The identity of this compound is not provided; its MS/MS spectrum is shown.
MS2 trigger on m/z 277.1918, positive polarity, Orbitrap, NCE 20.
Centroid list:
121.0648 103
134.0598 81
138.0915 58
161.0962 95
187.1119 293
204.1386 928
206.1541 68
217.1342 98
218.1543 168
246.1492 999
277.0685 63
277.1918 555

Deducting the [M+H]+ adduct from the precursor gives 277.1918 - 1.0073 = 276.1845 Da.
Note: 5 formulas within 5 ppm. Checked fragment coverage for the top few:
C9H24N8S +0.2 ppm, 35%
C16H24N2O2 +2.7 ppm, 100%
C14H29O3P -3.3 ppm, 0%
C15H29ClO2 -3.9 ppm, 0%
No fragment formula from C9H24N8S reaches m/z 204.1386, yet C16H24N2O2 explains it as C13H18NO+.
Fragment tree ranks C16H24N2O2 first (+2.7 ppm, RDBE 6).
What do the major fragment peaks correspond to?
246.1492 C15H20NO2+, loss of methylamine (CH5N)
218.1543 C14H20NO+, loss of C2H5NO
217.1342 C13H17N2O+, loss of C3H8O
206.1541 C13H20NO+, loss of C3H5NO
204.1386 C13H18NO+, loss of C3H7NO
187.1119 C13H15O+, loss of C3H10N2O
161.0962 C11H13O+, loss of C5H12N2O
134.0598 C8H8NO+, loss of C8H17NO
121.0648 C8H9O+, loss of C8H16N2O
All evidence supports C16H24N2O2 with the connectivity COc1ccc(C2C(CNC(C)=O)CCCN2C)cc1.
